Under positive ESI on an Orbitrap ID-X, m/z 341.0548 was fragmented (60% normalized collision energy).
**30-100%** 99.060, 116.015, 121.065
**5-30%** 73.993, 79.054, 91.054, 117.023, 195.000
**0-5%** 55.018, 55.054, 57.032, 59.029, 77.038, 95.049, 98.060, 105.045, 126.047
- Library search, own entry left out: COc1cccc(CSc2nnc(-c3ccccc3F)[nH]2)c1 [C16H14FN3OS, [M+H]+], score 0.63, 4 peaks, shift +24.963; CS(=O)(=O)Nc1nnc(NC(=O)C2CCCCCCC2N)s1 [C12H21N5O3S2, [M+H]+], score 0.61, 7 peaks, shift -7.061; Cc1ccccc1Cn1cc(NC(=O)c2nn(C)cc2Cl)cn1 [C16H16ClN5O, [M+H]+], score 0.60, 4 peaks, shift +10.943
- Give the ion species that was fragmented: [M+H]+
- What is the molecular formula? C10H14F2N4O3S2
- Assign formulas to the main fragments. 195.000 C3H7N4O2S2+, 117.023 C2H5N4S+, 99.060 C6H8F+, 95.049 C6H7O+, 79.054 C6H7+
- Unsaturation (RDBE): 5
- Functional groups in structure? amide, sulfonamide
- Structure, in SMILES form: CS(=O)(=O)Nc1nnc(NC(=O)C2CCCC(F)(F)C2)s1
